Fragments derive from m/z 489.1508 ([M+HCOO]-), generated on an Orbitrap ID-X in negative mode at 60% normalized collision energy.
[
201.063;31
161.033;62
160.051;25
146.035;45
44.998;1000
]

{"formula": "C21H19F3N6O2", "smiles": "O=C(Cn1cnc2ncccc2c1=O)N1CC2CN(c3ccc(C(F)(F)F)cn3)CC2C1"}
